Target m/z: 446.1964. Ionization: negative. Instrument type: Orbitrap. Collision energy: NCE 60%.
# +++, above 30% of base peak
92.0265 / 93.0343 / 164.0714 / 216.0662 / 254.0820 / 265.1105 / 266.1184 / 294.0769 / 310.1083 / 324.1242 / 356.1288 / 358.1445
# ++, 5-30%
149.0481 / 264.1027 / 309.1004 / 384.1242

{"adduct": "[M-H]-", "formula": "C27H29NO5", "fragments": "358.1445 C23H20NO3-; 324.1242 C19H18NO4-; 310.1083 C18H16NO4-; 254.0820 C15H12NO3-; 216.0662 C12H10NO3-; 164.0714 C9H10NO2-; 93.0343 C6H5O-; 92.0265 C6H4O-", "smiles": "c1cc(C2CC(=O)C3=C(C2)NC(C)=C(C(=O)OC)C3c2ccc(OCC)cc2)ccc1OC"}
